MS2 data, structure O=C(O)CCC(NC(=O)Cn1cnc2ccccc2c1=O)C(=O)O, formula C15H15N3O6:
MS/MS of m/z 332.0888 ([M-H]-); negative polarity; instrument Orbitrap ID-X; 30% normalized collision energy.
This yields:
Dominant (over 30%): 145.0396, 146.0448, 159.0552. Intermediate (5 to 30%): 41.9980, 102.0552, 124.0394, 128.0343, 177.0656, 185.0343, 202.0606, 203.0447, 288.0972. Minor (up to 5%): 270.0864.
